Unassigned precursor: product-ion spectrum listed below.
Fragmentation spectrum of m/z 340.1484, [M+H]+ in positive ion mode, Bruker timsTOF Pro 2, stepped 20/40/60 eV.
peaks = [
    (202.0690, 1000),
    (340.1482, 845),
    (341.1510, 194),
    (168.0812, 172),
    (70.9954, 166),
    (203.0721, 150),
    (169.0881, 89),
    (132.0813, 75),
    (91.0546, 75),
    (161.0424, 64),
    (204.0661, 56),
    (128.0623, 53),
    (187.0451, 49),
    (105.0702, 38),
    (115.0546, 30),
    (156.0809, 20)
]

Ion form [M+H]+; neutral M computed as 340.1484 - 1.0073 = 339.1411.
Accurate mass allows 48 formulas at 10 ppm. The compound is C19H21N3OS (+1.7 ppm, 11 rings plus double bonds).
So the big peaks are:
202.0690 C12H12NS+, loss of C7H10N2O
187.0451 C11H9NS+, loss of C8H13N2O
105.0702 C8H9+, loss of C11H13N3OS
91.0546 C7H7+, loss of C12H15N3OS; benzyl/tropylium
Output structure N#CC1(C(=O)NCc2csc(CCc3ccccc3)n2)CCCC1, formula C19H21N3OS.
